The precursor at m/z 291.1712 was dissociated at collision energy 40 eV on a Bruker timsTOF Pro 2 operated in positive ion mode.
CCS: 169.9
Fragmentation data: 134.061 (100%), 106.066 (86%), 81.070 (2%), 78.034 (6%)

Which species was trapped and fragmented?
[M+H]+
What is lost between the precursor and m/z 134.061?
C8H15NO2
Anyone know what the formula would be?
C16H22N2O3
What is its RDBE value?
7
Inferred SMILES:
COC(=O)C1(NC(=O)CCc2ccccn2)CCCCC1
